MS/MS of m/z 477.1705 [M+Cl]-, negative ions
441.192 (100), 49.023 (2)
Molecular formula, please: C23H27FN4O4. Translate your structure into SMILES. Cc1[nH]c(C=C2C(=O)Nc3ccc(F)cc32)c(C)c1C(=O)NCC(O)CN1CCOCC1. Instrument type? Orbitrap ID-X. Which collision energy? NCE 20%.
